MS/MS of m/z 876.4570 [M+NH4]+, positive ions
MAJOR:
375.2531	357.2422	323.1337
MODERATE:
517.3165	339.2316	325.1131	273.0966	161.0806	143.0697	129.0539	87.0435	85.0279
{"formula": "C42H66O18", "fragments": "375.2531 C23H35O4+; 357.2422 C23H33O3+; 339.2316 C23H31O2+; 325.1131 C12H21O10+; 323.1337 C13H23O9+; 273.0966 C12H17O7+; 129.0539 C6H9O3+; 87.0435 C4H7O2+", "class": "Steroid lactones", "smiles": "COC1CC(OC2CCC3(C)C(CCC4C3CCC3(C)C(C5=CC(=O)OC5)C(O)CC43O)C2)OC(C)C1OC1OC(COC2OC(CO)C(O)C(O)C2O)C(O)C(O)C1O", "instrument": "Orbitrap ID-X", "collision_energy": "NCE 15"}
